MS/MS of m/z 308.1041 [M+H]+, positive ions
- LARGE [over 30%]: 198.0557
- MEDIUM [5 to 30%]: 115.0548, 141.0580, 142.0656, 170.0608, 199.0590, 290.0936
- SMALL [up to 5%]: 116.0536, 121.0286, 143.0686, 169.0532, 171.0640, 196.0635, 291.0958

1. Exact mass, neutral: 307.0957
2. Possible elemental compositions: C9H17F4N3O2S (-3.1 ppm), C17H13N3O3 (+3.7 ppm), C11H21ClF3NOS (-5.3 ppm); 46 CHNOPSFCl formulas within 10 ppm
3. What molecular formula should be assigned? C17H13N3O3
4. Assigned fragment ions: 198.0557 C12H8NO2+, 170.0608 C11H8NO+, 142.0656 C10H8N+
5. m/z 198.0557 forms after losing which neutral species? C5H6N2O
6. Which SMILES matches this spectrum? O=C(Nc1cnccc1O)c1ccc(Oc2cccnc2)cc1
7. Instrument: Bruker timsTOF Pro 2
8. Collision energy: 40 eV
9. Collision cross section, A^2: 180.1
